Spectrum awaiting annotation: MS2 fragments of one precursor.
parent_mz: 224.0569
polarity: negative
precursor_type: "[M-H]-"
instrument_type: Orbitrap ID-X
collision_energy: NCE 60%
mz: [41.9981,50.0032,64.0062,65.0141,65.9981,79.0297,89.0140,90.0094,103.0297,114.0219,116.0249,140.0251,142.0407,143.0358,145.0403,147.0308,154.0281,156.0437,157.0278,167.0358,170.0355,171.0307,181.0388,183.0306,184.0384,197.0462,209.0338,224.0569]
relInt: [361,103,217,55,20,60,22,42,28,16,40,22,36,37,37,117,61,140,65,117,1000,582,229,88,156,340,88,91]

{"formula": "C11H7N5O", "smiles": "Cc1nn2c([nH]c(=O)c3cccnc32)c1C#N", "name": "KDM4D-IN-1"}
